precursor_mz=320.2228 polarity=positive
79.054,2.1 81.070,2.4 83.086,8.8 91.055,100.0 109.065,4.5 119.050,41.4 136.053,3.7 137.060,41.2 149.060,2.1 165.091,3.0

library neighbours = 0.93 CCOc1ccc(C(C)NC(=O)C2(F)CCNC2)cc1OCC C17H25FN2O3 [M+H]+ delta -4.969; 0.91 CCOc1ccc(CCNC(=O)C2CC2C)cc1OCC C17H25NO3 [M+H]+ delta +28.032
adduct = [M+H]+
candidate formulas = C12H29N7OS (+0.3 ppm), C19H29NO3 (+2.4 ppm), C17H31F2NS (+3.1 ppm), C17H26FN5 (-5.3 ppm), C16H33NO3S (-8.1 ppm); 10 CHNOPSFCl formulas within 10 ppm
formula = C19H29NO3
fragments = 137.060 C8H9O2+; 119.050 C8H7O+; 91.055 C7H7+
groups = amide, benzene ring
smiles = c1cc(OCC)c(OCC)cc1CCNC(=O)C1CCCCC1
instrument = Bruker timsTOF Pro 2
collision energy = 60 eV
ccs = 181.6
